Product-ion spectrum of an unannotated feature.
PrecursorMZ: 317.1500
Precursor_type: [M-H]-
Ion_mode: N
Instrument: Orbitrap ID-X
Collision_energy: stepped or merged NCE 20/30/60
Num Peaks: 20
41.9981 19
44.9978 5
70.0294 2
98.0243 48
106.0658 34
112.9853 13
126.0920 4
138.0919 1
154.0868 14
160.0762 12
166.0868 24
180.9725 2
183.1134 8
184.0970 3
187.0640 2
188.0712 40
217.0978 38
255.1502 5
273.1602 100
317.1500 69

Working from [M-H]-: M = 317.1500 + 1.0073 = 318.1573 Da.
Even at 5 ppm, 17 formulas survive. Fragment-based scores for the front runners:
C17H22N2O4 -2.1 ppm, 95%
C8H24FN6O4P -2.5 ppm, 69%
C10H19FN8O3 +2.7 ppm, 68%
C10H22N8O2S -4.3 ppm, 83%
m/z 255.1502 fits C16H19N2O- from C17H22N2O4 but has no sub-formula in C10H22N8O2S.
Since C17H22N2O4 explains more fragment intensity than any rival, it was chosen (-2.1 ppm, RDBE 8).
Key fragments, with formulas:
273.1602 C16H21N2O2-, loss of carbon dioxide (CO2)
217.0978 C12H13N2O2-, loss of C5H8O2
188.0712 C11H10NO2-, loss of C6H11NO2
166.0868 C9H12NO2-, loss of C8H9NO2
106.0658 C7H8N-, loss of C10H13NO4
98.0243 C4H4NO2-, loss of C13H17NO2
41.9981 CNO-, loss of C16H21NO3; cyanate
Fragment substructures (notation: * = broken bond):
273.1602 *c1cc(NC(=O)C2CC(=O)N(CC(C)C)C2)ccc1C
217.0978 *c1cc(NC(=O)C2CC(=O)N(*)C2)ccc1C
166.0868 *C(=O)C1CC(=O)N(CC(C)C)C1
106.0658 *Nc1ccc(C)c(*)c1
The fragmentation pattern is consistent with Cc1ccc(NC(=O)C2CC(=O)N(CC(C)C)C2)cc1C(=O)O, formula C17H22N2O4.
